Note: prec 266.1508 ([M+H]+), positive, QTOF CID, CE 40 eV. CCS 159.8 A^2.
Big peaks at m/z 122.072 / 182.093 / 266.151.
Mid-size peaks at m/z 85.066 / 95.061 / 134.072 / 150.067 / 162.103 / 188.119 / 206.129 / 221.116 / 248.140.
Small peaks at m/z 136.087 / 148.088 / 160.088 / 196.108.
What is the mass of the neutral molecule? 265.1426
State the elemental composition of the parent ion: C13H20N3O3+
Major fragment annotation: 248.140 C13H18N3O2+; 206.129 C11H16N3O+; 188.119 C11H14N3+; 182.093 C8H12N3O2+; 162.103 C9H12N3+; 134.072 C7H8N3+; 122.072 C6H8N3+; 85.066 C5H9O+
What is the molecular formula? C13H19N3O3
Enter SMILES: COC(=O)C1CCn2c(nnc2C2CCCCO2)C1
